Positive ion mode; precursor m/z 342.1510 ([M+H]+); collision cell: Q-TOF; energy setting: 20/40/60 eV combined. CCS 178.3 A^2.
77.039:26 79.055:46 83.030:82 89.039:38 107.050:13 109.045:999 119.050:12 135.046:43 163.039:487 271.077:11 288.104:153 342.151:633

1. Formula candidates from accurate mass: C14H28ClNO4S (+2.8 ppm), C20H20FNO3 (+2.9 ppm), C14H22F3NO5 (-3.8 ppm), C11H24ClN5O5 (-8.4 ppm), C14H25ClFNO5 (+9.4 ppm); 49 CHNOPSFCl formulas within 10 ppm
2. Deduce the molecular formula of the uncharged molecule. C20H20FNO3
3. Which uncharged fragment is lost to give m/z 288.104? C4H6
4. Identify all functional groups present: carboxylic acid, amide, benzene ring, aryl fluoride
5. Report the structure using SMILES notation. O=C(O)Cc1cccc(C(=O)N(Cc2ccccc2F)C2CCC2)c1
6. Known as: 2-(3-{cyclobutyl[(2-fluorophenyl)methyl]carbamoyl}phenyl)acetic acid
